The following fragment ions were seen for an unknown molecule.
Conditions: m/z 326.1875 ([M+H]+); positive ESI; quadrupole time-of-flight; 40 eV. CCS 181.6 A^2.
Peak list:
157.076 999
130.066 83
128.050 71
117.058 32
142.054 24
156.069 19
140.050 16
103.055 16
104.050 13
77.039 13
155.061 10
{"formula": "C19H23N3O2", "smiles": "O=C(O)C1CC2CCCCC2N1Cc1cnn(-c2ccccc2)c1"}
